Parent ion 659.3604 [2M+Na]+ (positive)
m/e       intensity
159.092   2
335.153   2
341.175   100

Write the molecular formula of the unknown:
C17H23FN4O
Tentative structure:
Cc1nnc(CN2CCCC(OCc3ccccc3F)C2)n1C
Which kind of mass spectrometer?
Bruker timsTOF Pro 2
Collision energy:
20/40/60 eV combined
Collision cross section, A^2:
239.3
